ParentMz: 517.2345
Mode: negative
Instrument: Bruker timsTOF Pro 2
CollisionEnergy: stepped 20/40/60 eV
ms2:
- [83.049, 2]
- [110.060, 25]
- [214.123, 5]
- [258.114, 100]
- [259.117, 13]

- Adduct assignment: [2M-H]-
- What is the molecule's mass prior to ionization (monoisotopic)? 259.1208
- Formula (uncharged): C15H17NO3
- Composition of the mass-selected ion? C30H33N2O6-
- Which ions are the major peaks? 258.114 C15H16NO3-, 214.123 C14H16NO-, 110.060 C6H8NO-
- Molecular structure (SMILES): O=C(O)C1CC1C(=O)NC1CC(c2ccccc2)C1
